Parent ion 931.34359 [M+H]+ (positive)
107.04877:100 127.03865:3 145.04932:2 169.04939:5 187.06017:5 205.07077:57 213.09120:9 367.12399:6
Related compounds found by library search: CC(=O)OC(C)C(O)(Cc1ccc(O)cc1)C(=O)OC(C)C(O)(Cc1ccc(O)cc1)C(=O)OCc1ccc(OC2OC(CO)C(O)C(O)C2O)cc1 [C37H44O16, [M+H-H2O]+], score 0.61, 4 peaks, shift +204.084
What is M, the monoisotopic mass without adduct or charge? 930.3369
Which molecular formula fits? C42H58O23
Which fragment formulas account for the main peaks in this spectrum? 205.07077 C8H13O6+, 187.06017 C8H11O5+, 169.04939 C8H9O4+, 107.04877 C7H7O+
Class-specific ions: 107.04877 = hydroxybenzyl
Identify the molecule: Gymnoside III
Give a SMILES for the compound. CC(=O)OCC1OC(OC(CC(=O)OCc2ccc(OC3OC(CO)C(O)C(O)C3O)cc2)(CC(C)C)C(=O)OCc2ccc(OC3OC(CO)C(O)C(O)C3O)cc2)C(O)C(O)C1O
Has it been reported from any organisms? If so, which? Gymnadenia conopsea
Instrument: Orbitrap ID-X
Which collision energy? NCE 20%
